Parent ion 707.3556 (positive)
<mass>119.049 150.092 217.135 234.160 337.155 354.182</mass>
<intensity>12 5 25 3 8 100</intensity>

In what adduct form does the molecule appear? [2M+H]+. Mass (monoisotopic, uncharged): 353.1739. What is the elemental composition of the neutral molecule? C20H23N3O3. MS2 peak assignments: 354.182 C20H24N3O3+, 337.155 C20H21N2O3+, 217.135 C13H17N2O+, 150.092 C9H12NO+, 119.049 C8H7O+. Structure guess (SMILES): CN(C(=O)c1cccc(COc2ccccc2C(N)=O)c1)C1CCNC1. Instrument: Bruker timsTOF Pro 2. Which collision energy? 20/40/60 eV combined. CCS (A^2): 262.3.
